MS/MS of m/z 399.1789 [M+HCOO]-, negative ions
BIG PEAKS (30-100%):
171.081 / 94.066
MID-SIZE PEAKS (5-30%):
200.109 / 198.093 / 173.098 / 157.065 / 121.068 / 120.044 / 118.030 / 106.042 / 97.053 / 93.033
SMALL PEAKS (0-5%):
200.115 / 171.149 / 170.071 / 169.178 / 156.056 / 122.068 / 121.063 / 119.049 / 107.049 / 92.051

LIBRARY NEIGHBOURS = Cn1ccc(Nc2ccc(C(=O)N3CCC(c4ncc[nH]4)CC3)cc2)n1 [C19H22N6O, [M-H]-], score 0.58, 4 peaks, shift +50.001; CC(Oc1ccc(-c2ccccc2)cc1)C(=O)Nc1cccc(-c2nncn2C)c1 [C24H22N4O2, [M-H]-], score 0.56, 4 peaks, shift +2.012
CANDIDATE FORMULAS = C18H22N6O2 (+0.8 ppm), C17H27ClN4O2 (-4.4 ppm), C12H24F2N6O4 (-5.7 ppm); 50 CHNOPSFCl formulas within 10 ppm
FORMULA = C18H22N6O2
PRECURSOR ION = C19H23N6O4-
FRAGMENTS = 200.109 C13H14NO-; 198.093 C13H12NO-; 173.098 C12H13O-; 171.081 C12H11O-; 157.065 C11H9O-; 97.053 C3H5N4-; 94.066 C6H8N-; 93.033 C6H5O-
GROUPS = urea, benzene ring, piperidine
SMILES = Cn1nnnc1CCNC(=O)N1CCC2(C=Cc3ccccc3O2)CC1
INSTRUMENT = Bruker timsTOF Pro 2
COLLISION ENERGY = 60 eV
CCS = 199.9
